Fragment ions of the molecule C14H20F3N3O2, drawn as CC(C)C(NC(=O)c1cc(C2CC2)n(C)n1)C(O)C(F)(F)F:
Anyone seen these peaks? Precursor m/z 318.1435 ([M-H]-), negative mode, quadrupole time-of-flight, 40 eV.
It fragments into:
68.996 <0.12>; 98.061 <0.05>; 121.078 <0.12>; 126.057 <0.55>; 205.086 <1.00>; 248.141 <0.21>
